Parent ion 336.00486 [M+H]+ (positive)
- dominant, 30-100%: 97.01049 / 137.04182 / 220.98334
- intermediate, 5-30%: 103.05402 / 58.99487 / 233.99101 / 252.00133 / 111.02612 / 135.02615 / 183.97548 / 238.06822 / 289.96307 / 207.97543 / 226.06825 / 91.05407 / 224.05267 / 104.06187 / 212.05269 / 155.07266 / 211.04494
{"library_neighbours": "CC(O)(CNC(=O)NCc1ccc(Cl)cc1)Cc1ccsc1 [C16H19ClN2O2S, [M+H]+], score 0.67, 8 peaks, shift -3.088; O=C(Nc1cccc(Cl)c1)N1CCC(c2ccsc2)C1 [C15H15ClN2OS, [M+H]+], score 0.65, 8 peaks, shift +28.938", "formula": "C15H14BrNOS", "fragments": "252.00133 C11H11BrNO+, 233.99101 C11H9BrN+, 220.98334 C10H8BrN+, 137.04182 C8H9S+, 97.01049 C5H5S+", "smiles": "Brc1ccc2c(c1)C1OCCC1C(c1cccs1)N2", "instrument": "Orbitrap ID-X", "collision_energy": "60% (normalized)"}
